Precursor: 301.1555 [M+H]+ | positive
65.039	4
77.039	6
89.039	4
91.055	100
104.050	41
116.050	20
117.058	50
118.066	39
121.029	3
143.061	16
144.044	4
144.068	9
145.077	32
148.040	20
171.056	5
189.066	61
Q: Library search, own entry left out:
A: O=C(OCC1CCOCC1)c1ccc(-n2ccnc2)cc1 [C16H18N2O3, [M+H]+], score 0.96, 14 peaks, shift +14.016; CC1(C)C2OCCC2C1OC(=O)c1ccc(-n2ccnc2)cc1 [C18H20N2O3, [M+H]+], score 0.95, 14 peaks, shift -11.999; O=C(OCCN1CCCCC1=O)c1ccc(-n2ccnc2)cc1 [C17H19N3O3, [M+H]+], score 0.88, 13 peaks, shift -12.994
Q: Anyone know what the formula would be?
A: C17H20N2O3
Q: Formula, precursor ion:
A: C17H21N2O3+
Q: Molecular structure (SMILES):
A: COC1CCC(OC(=O)c2ccc(-n3ccnc3)cc2)CC1
Q: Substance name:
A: 4-methoxycyclohexyl 4-(1H-imidazol-1-yl)benzoate
Q: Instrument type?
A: Bruker timsTOF Pro 2
Q: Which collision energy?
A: 60 eV
Q: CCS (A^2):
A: 185.9
